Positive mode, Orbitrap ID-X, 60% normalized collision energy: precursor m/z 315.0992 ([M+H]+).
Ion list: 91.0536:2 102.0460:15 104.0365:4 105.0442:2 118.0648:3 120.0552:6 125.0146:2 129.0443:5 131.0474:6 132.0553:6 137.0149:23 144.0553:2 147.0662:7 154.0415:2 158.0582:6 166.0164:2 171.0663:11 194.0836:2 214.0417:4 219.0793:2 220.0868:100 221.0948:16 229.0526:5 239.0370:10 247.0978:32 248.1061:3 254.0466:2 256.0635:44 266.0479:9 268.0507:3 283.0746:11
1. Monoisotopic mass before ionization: 314.0934
2. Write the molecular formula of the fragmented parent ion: C16H16ClN4O+
3. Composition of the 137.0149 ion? C8H6Cl+
4. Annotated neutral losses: CH4O (methanol) to 283.0746
5. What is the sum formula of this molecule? C16H15ClN4O
6. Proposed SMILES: COC(CNc1ncnc2ncccc12)c1ccccc1Cl
7. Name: N-[2-(2-Chlorophenyl)-2-methoxyethyl]pyrido[2,3-d]pyrimidin-4-amine
